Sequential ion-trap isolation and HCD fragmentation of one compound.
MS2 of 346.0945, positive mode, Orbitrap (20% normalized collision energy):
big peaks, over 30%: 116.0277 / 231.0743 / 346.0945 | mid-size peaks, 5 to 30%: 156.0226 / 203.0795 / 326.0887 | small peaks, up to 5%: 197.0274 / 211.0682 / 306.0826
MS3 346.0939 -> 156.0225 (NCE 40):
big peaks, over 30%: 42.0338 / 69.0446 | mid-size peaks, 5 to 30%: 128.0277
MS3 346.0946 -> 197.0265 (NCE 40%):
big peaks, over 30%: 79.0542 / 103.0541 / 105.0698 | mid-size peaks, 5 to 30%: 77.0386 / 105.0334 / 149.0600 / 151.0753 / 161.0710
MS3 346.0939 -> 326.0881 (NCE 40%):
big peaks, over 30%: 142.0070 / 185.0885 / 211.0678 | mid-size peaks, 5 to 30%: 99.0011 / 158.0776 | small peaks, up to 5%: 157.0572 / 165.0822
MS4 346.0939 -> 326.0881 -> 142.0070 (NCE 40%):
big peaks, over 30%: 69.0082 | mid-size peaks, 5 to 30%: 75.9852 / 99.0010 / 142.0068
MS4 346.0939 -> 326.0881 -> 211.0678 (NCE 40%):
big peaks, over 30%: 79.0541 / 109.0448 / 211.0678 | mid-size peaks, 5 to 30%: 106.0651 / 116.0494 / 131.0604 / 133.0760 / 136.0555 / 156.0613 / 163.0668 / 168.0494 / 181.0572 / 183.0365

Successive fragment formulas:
C13H15F3N5OS+ -(C8H9F3N2)-> C5H6N3OS+
C13H15F3N5OS+ -(FH)-> C13H14F2N5OS+ -(C9H10F2N2)-> C4H4N3OS+
C13H15F3N5OS+ -(FH)-> C13H14F2N5OS+ -(C3H5N3S)-> C10H9F2N2O+
Adduct: [M+H]+
Formula: C13H14F3N5OS
Smiles: Cc1nnc(NC(=O)Cn2nc(C(F)(F)F)c3c2CCCC3)s1
